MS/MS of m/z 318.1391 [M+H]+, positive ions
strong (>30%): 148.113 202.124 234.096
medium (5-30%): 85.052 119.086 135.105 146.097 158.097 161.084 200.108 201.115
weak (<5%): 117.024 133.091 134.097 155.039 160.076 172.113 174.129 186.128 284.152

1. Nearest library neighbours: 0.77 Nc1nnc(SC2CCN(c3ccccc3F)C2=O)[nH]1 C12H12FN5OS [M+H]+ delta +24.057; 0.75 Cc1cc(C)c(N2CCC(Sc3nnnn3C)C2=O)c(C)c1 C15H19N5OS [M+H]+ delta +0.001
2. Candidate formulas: C7H21ClFN9S (+1.6 ppm), C13H26Cl2FNO2 (-2.0 ppm), C15H19N5OS (+2.5 ppm); 40 CHNOPSFCl formulas within 10 ppm
3. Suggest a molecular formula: C15H19N5OS
4. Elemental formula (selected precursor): C15H20N5OS+
5. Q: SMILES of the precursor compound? Cc1cc(C)c(N2CCC(Sc3nnc(N)[nH]3)C2=O)c(C)c1
6. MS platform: Bruker timsTOF Pro 2
7. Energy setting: 40 eV
8. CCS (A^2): 177.7
